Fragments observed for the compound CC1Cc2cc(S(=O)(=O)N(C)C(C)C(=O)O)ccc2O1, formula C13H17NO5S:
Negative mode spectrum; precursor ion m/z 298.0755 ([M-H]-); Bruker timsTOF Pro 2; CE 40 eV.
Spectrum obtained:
pic 93.997 / 4 = CH4NO2S-
pic 133.066 / 56 = C9H9O-
pic 134.061 / 2
pic 149.061 / 3
pic 160.077 / 2
pic 197.028 / 100 = C9H9O3S-
pic 226.055 / 66 = C10H12NO3S-
